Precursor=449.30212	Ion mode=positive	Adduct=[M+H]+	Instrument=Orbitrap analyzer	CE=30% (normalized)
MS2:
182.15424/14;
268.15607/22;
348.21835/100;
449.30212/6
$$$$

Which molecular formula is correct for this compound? C26H36N6O
What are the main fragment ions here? 348.21835 C21H26N5+; 268.15607 C15H18N5+; 182.15424 C11H20NO+
Ring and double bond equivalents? 12
What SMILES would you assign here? CC(C)c1c2cc(-c3ccnc(NC4CCC(NC5CCOCC5)CC4)n3)ccc2nn1C
